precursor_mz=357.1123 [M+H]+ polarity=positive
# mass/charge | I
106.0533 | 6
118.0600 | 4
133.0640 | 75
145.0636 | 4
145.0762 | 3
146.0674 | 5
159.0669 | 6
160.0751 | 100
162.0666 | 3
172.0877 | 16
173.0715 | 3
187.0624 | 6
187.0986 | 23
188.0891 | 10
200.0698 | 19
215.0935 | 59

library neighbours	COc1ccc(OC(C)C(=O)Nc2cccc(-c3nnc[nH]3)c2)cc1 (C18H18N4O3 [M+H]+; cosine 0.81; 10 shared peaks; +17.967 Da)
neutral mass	356.1040
formula	C18H17ClN4O2
precursor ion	C18H18ClN4O2+
fragments	215.0935 C11H11N4O+, 160.0751 C10H10NO+, 133.0640 C9H9O+
groups	amide; benzene ring; aryl chloride
smiles	Cc1ccc(Cl)c(OC(C)C(=O)Nc2ccc(-c3nnc[nH]3)cc2)c1
name	2-(2-chloro-5-methylphenoxy)-N-[4-(4H-1,2,4-triazol-3-yl)phenyl]propanamide
instrument	Bruker timsTOF Pro 2
collision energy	60 eV
ccs	195.2
